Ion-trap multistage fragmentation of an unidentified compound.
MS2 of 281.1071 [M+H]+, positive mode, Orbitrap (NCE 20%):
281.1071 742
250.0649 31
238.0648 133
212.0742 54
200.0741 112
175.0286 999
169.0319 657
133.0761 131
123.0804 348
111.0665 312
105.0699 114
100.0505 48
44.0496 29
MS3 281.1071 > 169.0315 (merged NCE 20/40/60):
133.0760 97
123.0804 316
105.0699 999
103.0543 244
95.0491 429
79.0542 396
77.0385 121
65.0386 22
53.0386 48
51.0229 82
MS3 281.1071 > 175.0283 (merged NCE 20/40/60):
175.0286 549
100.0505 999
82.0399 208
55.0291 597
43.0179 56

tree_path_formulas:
C12H17N4O2S+ -(C4H8N4)-> C8H9O2S+
C12H17N4O2S+ -(C8H10)-> C4H7N4O2S+
1. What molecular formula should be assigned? C12H16N4O2S
2. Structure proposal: Cc1ccc(S(=O)(=O)N(C)Cc2ncn[nH]2)c(C)c1
